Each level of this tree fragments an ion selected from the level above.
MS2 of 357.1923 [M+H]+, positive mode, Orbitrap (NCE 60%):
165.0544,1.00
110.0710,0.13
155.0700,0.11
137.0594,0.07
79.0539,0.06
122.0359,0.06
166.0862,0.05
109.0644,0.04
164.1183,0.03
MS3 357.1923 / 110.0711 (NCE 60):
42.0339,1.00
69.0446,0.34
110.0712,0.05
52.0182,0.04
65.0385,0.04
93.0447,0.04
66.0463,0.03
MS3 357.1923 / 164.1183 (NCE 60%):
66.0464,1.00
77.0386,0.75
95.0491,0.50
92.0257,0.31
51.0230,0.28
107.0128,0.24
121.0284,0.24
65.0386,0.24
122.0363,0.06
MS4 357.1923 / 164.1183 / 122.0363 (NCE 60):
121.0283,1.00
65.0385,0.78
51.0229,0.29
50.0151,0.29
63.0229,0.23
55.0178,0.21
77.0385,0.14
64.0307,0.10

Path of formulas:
C19H25N4O3+, minus C14H17NO3 gives C5H8N3+
C19H25N4O3+, minus C10H11NO3 gives C9H14N3+
Question: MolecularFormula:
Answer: C19H24N4O3
Question: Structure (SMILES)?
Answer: COc1ccc(C(=O)N2CCC(Nc3ccnc(C)n3)CC2)cc1OC
